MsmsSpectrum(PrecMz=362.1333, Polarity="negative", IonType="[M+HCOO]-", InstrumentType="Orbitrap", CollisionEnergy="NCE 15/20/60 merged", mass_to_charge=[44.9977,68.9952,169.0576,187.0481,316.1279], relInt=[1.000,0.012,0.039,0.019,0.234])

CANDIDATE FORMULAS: C14H18F3N3O2 (0.0 ppm), C19H21ClFN (+1.4 ppm), C9H24FN5O2S2 (-1.4 ppm), C16H22ClF2NO (-2.2 ppm), C11H19N5O6 (+4.9 ppm); 20 CHNOPSFCl formulas within 5 ppm
FORMULA: C14H18F3N3O2
SMILES: O=C(Cn1nc(C(F)(F)F)cc1C1CC1)NCC1CCCO1
